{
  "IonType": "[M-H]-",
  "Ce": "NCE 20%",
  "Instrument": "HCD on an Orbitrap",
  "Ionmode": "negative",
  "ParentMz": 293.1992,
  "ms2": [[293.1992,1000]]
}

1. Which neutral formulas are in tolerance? C8H26N10S (+0.7 ppm), C13H31N2O3P (-2.6 ppm), C15H26N4O2 (+3.1 ppm); 5 CHNOPSFCl formulas within 5 ppm
2. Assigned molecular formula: C15H26N4O2
